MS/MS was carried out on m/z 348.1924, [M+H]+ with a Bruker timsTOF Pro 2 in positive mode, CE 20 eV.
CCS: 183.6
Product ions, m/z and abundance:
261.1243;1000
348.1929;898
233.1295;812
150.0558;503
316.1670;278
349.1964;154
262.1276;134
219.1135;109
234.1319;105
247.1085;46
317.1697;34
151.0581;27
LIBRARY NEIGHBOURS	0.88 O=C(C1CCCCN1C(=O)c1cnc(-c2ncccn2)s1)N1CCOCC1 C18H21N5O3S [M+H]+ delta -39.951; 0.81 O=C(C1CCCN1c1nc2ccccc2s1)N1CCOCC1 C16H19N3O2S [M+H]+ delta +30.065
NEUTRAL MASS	347.1845
FORMULA	C18H25N3O4
PRECURSOR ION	C18H26N3O4+
NEUTRAL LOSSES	C4H9NO (morpholine) to 261.1243
SMILES	COc1nc(C)ccc1C(=O)N1CCCCC1C(=O)N1CCOCC1
